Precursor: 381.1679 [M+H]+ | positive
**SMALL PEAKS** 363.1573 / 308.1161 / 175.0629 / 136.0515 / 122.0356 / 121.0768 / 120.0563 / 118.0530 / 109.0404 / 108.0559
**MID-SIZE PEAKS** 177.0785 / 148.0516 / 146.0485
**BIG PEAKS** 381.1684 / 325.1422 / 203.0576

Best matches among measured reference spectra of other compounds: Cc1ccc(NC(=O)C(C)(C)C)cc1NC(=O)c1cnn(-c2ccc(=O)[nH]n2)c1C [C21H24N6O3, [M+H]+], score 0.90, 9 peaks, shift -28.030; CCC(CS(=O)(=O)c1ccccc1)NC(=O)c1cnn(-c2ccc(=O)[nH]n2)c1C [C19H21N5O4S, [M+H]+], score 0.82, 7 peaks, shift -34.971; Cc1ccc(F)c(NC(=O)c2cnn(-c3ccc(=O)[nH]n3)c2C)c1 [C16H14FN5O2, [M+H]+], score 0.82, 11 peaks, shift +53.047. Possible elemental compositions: C17H29ClO7 (+1.2 ppm), C19H20N6O3 (+2.5 ppm), C19H23ClF2N4 (+7.1 ppm), C19H25FN2O3S (+9.6 ppm); 100 CHNOPSFCl formulas within 10 ppm. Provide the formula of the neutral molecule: C19H20N6O3. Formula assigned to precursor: C19H21N6O3+. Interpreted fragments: 325.1422 C16H17N6O2+, 203.0576 C9H7N4O2+, 177.0785 C8H9N4O+. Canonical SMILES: CCC(=O)Nc1ccc(NC(=O)c2cnn(-c3ccc(=O)[nH]n3)c2C)cc1C. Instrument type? Bruker timsTOF Pro 2. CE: stepped 20/40/60 eV. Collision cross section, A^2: 205.5.
